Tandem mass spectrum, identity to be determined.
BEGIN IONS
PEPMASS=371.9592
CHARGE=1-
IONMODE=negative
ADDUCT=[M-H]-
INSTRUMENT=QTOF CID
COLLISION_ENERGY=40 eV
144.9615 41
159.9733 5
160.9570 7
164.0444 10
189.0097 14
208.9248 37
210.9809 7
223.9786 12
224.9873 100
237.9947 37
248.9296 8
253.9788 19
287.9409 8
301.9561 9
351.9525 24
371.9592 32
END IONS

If [M-H]- is correct, the neutral compound is 371.9592 + 1.0073 = 372.9665 Da.
How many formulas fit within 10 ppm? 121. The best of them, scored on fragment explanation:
C10H8ClF3N3O3PS 0.0 ppm, 100%
C11H8Cl2F3N3O2S -0.4 ppm, 100%
C8H11ClF3NO6S2 -1.0 ppm, 100%
C11H10ClF2NO5S2 +2.1 ppm, 100%
C10H10F2NO6PS2 +2.6 ppm, 100%
Explained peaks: C11H8Cl2F3N3O2S ties C8H11ClF3NO6S2. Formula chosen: C11H8Cl2F3N3O2S (-0.4 ppm, RDBE 7).
Assign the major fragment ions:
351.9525 C11H6Cl2F2N3O2S-, loss of hydrogen fluoride (FH)
301.9561 C10H6Cl2N3O2S-, loss of CHF3
287.9409 C9H4Cl2N3O2S-, loss of C2H3F3
208.9248 C6H3Cl2O2S-, loss of C5H4F3N3
164.0444 C5H5F3N3-, loss of C6H2Cl2O2S
144.9615 C6H3Cl2-, loss of C5H4F3N3O2S
Identified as 2,3-dichloro-N-[1-(2,2,2-trifluoroethyl)-1H-pyrazol-3-yl]benzene-1-sulfonamide (C11H8Cl2F3N3O2S); SMILES: O=S(=O)(Nc1ccn(CC(F)(F)F)n1)c1cccc(Cl)c1Cl
